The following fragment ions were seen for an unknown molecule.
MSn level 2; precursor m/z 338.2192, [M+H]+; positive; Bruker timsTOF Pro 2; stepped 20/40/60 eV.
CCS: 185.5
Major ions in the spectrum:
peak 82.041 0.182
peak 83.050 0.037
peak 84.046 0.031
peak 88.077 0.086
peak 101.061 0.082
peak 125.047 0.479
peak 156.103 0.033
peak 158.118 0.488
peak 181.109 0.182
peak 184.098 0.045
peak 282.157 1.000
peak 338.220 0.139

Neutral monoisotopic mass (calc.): 337.2114
PRECURSOR_FORMULA: C16H28N5O3+
Major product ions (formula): 282.157 C12H20N5O3+, 184.098 C9H14NO3+, 181.109 C8H13N4O+, 158.118 C8H16NO2+, 125.047 C4H5N4O+, 101.061 C5H9O2+, 88.077 C4H10NO+, 82.041 C3H4N3+
What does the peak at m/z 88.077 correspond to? C4H10NO+
Neutral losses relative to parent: C4H8 (butene) to 282.157
State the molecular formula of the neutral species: C16H27N5O3
Q: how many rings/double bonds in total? 6
Detected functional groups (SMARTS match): urea; morpholine
Give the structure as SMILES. CC1CN(C(=O)NCc2ncnn2C(C)(C)C)CC2(CCOC2)O1
Identify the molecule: N-[(1-tert-butyl-1H-1,2,4-triazol-5-yl)methyl]-7-methyl-2,6-dioxa-9-azaspiro[4.5]decane-9-carboxamide
